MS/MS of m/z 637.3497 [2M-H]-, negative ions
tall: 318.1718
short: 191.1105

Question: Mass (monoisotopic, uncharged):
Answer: 319.1784
Question: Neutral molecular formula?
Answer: C18H25NO4
Question: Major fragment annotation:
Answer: 318.1718 C18H24NO4-
Question: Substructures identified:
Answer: carboxylic acid; amide; benzene ring; morpholine
Question: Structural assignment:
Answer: CC(C)(C)Cc1ccccc1C(=O)N1CCOC(C)(C(=O)O)C1
Question: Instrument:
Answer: Bruker timsTOF Pro 2
Question: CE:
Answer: stepped 20/40/60 eV
Question: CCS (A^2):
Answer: 253.0
